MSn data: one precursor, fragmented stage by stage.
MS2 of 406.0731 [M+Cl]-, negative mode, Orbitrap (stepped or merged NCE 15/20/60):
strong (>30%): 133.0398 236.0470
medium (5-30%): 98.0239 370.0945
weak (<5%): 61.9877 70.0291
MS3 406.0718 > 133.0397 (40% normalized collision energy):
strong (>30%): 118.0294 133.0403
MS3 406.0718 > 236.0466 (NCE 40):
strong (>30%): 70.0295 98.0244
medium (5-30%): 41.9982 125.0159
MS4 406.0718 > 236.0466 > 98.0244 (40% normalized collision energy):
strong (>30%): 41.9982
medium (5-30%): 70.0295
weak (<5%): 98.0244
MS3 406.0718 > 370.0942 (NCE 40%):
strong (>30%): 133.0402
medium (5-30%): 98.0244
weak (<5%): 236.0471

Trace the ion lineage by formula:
C19H18Cl2N3O3- -(C12H13Cl2NO2)-> C7H5N2O-
C19H18Cl2N3O3- -(ClH)-> C19H17ClN3O3-
{"formula": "C19H18ClN3O3", "smiles": "O=C(CCC(=O)Nc1noc2ccccc12)NCCc1ccc(Cl)cc1", "name": "N-(1,2-BENZOXAZOL-3-YL)-N'-[2-(4-CHLOROPHENYL)ETHYL]BUTANEDIAMIDE"}
